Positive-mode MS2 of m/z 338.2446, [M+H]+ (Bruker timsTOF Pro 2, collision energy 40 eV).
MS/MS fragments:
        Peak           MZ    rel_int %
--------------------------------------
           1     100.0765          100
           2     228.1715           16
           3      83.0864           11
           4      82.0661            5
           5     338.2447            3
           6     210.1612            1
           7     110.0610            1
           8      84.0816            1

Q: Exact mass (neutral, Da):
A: 337.2365
Q: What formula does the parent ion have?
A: C18H32N3O3+
Q: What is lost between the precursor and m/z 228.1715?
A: C7H10O
Q: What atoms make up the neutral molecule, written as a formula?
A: C18H31N3O3
Q: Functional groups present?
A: amide, alcohol, tertiary amine, piperidine, pyrrolidine
Q: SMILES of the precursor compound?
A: O=C(CN1CCC(O)C1)NC1CCN(C(=O)C2CCCCC2)CC1
Q: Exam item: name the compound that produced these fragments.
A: N-(1-cyclohexanecarbonylpiperidin-4-yl)-2-[(3S)-3-hydroxypyrrolidin-1-yl]acetamide
